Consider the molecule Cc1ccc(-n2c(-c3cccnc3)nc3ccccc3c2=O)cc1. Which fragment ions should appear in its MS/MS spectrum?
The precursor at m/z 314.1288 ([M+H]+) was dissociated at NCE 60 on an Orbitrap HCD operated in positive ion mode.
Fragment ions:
65.0384 (3) 91.0540 (23)(C7H7+) 105.0445 (4) 109.0646 (6) 119.0602 (9)(C7H7N2+) 195.0916 (100)(C13H11N2+) 206.0713 (3)(C13H8N3+) 224.0820 (3)(C13H10N3O+) 287.1181 (2) 298.0979 (3)(C19H12N3O+) 314.1289 (7)(C20H16N3O+)
